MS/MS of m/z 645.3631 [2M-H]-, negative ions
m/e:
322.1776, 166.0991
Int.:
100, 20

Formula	C16H25N3O4
Smiles	c1(C)nn(CC)c(C)c1C(=O)NCC(C(=O)O)C1CCOCC1
Name	3-[(1-ethyl-3,5-dimethyl-1H-pyrazol-4-yl)formamido]-2-(oxan-4-yl)propanoic acid
Instrument	Bruker timsTOF Pro 2
Collision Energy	stepped 20/40/60 eV
Ccs	251.8
